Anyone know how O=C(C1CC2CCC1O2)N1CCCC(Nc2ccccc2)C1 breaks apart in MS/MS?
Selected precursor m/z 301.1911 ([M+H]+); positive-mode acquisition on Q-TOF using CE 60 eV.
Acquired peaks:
strong (>30%): 84.0818 [C5H10N+]
medium (5-30%): 77.0396 [C6H5+] 79.0550 [C6H7+] 81.0341 [C5H5O+]
weak (<5%): 97.0659 [C6H9O+]
Collision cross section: 171.7
